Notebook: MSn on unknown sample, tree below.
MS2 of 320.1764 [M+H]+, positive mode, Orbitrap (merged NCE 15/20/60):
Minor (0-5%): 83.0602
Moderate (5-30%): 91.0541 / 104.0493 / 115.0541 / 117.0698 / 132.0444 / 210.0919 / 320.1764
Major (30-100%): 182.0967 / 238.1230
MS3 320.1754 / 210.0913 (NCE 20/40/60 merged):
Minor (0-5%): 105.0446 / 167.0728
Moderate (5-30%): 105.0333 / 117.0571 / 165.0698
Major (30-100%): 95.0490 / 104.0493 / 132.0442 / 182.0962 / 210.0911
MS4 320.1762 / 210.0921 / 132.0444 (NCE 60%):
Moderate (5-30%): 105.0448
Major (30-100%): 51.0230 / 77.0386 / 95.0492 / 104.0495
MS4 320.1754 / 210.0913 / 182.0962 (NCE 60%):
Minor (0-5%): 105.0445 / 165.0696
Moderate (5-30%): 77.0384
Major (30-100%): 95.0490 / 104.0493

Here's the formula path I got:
C20H22N3O+, minus C6H10N2 gives C14H12NO+, minus C6H6 gives C8H6NO+
C20H22N3O+, minus C6H10N2 gives C14H12NO+, minus CO gives C13H12N+
Q: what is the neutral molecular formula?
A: C20H21N3O
Q: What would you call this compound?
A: Imidafenacin
Q: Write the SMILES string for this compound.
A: Cc1nccn1CCC(C(N)=O)(c1ccccc1)c1ccccc1
